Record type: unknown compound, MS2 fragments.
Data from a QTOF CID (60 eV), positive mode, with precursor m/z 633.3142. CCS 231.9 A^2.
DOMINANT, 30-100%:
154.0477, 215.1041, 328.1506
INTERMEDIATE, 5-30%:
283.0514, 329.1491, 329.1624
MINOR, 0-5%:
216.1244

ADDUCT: [2M+Na]+
FORMULA: C17H23NO4
SMILES: Cc1ccc(CCCCC(=O)N2CCOCC2C(=O)O)cc1
NAME: 4-[5-(4-methylphenyl)pentanoyl]morpholine-3-carboxylic acid
